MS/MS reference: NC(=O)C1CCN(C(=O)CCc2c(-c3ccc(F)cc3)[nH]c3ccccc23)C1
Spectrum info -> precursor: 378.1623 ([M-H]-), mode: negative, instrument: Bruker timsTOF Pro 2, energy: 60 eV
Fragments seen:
30-100%: m/z 113.0728 [C5H9N2O-], 70.0300 [C3H4NO-]
5-30%: m/z 210.0728 [C14H9FN-]
Ion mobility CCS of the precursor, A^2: 182.4
